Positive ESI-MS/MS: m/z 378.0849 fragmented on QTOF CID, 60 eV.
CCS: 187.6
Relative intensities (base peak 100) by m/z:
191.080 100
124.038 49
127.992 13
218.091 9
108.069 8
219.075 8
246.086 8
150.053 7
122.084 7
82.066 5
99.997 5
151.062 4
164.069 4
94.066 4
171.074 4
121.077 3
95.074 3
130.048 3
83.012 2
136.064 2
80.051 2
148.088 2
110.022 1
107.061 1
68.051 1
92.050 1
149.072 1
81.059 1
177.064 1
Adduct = [M+H]+
Formula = C13H14F3N5O3S
Groups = ester; amide; methoxy; pyrazole; trifluoromethyl
Smiles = COC(=O)c1nsc(NC(=O)Cc2c(C)nn(CC(F)(F)F)c2C)n1
